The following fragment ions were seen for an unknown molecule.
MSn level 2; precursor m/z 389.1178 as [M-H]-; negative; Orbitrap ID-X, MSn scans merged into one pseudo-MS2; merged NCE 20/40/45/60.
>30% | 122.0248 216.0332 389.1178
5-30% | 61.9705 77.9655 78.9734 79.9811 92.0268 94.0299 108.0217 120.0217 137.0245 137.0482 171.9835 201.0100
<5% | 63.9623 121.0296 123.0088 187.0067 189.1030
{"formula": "C19H22N2O5S", "smiles": "COc1ccc(OC)cc1S(=O)(=O)NCC1CC(=O)N(c2ccccc2)C1"}
